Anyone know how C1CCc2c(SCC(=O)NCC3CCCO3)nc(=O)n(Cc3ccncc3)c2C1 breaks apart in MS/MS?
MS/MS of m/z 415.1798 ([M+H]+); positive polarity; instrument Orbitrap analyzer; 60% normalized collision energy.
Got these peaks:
mz 65.0385 abund 10.3 <C5H5+>; mz 92.0493 abund 100.0 <C6H6N+>; mz 93.0571 abund 6.7 <C6H7N+>; mz 104.0495 abund 2.4; mz 122.0962 abund 2.1; mz 138.0371 abund 3.5 <C7H8NS+>; mz 147.0551 abund 3.2 <C8H7N2O+>; mz 194.0508 abund 3.8 <C9H10N2OS+>; mz 222.0459 abund 17.3 <C10H10N2O2S+>; mz 226.1343 abund 6.2; mz 238.0974 abund 3.4 <C14H12N3O+>; mz 286.1011 abund 50.7 <C15H16N3OS+>; mz 314.0961 abund 44.5 <C16H16N3O2S+>
